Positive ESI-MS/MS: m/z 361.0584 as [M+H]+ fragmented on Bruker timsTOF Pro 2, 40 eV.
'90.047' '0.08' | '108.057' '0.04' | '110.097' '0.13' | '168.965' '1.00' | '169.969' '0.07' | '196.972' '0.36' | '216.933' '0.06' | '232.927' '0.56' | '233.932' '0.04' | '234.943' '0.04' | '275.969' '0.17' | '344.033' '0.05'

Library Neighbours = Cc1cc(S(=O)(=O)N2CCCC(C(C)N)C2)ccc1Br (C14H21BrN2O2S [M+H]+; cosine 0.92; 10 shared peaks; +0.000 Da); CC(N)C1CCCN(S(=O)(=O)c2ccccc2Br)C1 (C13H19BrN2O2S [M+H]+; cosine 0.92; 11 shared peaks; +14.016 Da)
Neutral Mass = 360.0507
Formula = C14H21BrN2O2S
Rdbe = 5
Smiles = Cc1ccc(Br)c(S(=O)(=O)N2CCCC(C(C)N)C2)c1
Name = 1-[1-(2-bromo-5-methylbenzenesulfonyl)piperidin-3-yl]ethan-1-amine
